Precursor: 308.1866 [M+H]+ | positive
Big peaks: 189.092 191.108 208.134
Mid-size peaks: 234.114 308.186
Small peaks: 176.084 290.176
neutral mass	307.1784
candidate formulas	C14H26FNO5 (-0.6 ppm), C17H25NO4 (+3.1 ppm), C15H30FNS2 (-3.4 ppm), C12H26ClN5O2 (+5.9 ppm), C12H23F2N5O2 (-8.7 ppm); 15 CHNOPSFCl formulas within 10 ppm
formula	C17H25NO4
fragments	234.114 C13H16NO3+, 208.134 C12H18NO2+, 191.108 C12H15O2+, 189.092 C12H13O2+
rdbe	6
groups	amide; alcohol; methoxy; benzene ring
smiles	COc1cc(CC2CN(C(=O)C(O)C(C)C)C2)cc(OC)c1
instrument	Bruker timsTOF Pro 2
collision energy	20 eV
ccs	167.2
